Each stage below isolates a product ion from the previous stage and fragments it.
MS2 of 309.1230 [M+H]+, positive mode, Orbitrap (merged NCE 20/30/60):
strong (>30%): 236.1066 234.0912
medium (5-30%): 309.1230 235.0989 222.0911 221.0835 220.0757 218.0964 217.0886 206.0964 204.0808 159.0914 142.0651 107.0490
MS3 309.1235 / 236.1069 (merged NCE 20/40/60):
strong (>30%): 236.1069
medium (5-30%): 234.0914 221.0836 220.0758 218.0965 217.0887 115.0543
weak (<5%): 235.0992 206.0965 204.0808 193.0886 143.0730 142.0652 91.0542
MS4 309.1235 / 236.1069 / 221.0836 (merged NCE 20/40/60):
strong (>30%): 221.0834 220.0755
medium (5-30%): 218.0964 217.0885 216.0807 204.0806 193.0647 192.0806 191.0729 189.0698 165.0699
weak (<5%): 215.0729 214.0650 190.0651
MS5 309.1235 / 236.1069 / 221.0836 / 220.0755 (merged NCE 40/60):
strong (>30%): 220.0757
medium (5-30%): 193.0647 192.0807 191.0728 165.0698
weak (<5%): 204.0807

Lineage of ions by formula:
C18H17N2O3+, minus C2H3NO2 gives C16H14NO+, minus CH3 gives C15H11NO+, minus H gives C15H10NO+
Formula: C18H16N2O3
Class: Alkaloids and derivatives / Harmala alkaloids
Smiles: c1cccc2c3c([nH]c12)C(c1ccc(O)cc1)NC(C(=O)O)C3
